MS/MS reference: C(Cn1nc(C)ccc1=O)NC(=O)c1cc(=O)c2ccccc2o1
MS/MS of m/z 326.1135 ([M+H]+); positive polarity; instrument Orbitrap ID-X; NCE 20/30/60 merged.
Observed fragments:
89.0384	44
91.0541	4
111.0550	16	C5H7N2O+
117.0333	11	C8H5O+
121.0282	3
129.0446	10
137.0707	23	C7H9N2O+
145.0283	7	C9H5O2+
161.0596	3
173.0233	11	C10H5O3+
188.0706	3	C11H10NO2+
216.0656	100	C12H10NO3+
326.1131	37	C17H16N3O4+
